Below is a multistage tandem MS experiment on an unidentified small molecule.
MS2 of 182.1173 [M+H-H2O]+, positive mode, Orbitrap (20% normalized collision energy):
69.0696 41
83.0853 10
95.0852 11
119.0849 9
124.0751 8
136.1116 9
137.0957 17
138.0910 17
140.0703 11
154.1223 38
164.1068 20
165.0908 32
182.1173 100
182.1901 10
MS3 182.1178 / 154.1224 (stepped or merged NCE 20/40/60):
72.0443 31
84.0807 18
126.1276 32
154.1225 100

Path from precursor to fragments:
C10H16NO2+, minus CO gives C9H16NO+
Formula: C10H17NO3
Smiles: CC(C)CC1CC(C(=O)O)CC(=O)N1
